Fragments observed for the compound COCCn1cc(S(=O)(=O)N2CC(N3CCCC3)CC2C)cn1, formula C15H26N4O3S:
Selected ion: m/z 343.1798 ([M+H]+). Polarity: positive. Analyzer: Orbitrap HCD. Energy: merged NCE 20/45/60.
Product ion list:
56.0492/4.8 <C3H6N+>
59.0489/12.2 <C3H7O+>
69.0444/3.3 <C3H5N2+>
69.0569/2.8 <C4H7N+>
70.0648/4.2 <C4H8N+>
82.0648/4.3 <C5H8N+>
83.0600/3.0 <C4H7N2+>
84.0804/10.7 <C5H10N+>
94.0648/4.1 <C6H8N+>
96.0805/3.0 <C6H10N+>
97.0883/3.6 <C6H11N+>
98.0961/10.2 <C6H12N+>
111.0914/87.0 <C6H11N2+>
112.0992/90.2 <C6H12N2+>
130.9907/5.1 <C3H3N2O2S+>
138.1275/11.4 <C9H16N+>
189.0329/25.2 <C6H9N2O3S+>
207.0437/8.0
301.1335/23.4 <C12H21N4O3S+>
343.1800/100.0 <C15H27N4O3S+>
